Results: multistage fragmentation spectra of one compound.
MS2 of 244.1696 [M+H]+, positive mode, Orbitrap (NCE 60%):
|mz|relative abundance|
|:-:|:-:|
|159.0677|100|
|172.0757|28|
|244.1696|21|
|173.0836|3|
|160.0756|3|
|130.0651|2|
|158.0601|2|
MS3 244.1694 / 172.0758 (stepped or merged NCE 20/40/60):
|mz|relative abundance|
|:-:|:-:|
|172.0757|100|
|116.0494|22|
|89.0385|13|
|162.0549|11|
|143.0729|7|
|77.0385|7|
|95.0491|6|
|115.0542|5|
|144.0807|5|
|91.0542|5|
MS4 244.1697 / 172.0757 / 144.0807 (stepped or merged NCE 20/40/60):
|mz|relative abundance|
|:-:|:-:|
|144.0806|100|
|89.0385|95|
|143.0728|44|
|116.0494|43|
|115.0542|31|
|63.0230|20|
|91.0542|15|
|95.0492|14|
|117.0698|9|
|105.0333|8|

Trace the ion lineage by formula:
C16H22NO+, minus C5H12 gives C11H10NO+, minus CO gives C10H10N+
{"formula": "C16H21NO", "class": "Quinolines and derivatives", "smiles": "CCCCCCCc1cc(=O)c2ccccc2[nH]1", "name": "2-heptylquinolin-4(1H)-one", "reported_from": "Ruta graveolens, Pseudomonas aeruginosa"}
